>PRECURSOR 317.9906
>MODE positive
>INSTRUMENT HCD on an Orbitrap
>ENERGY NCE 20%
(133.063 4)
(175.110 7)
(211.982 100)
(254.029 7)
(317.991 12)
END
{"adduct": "[M+H]+", "formula": "C10H12BrN3O2S", "fragments": "211.982 C7H7BrN3+; 133.063 C7H7N3+", "rdbe": "6", "groups": "benzene ring; imidazole; aryl bromide", "smiles": "CC(C)S(=O)(=O)n1c(N)nc2ccc(Br)cc21"}
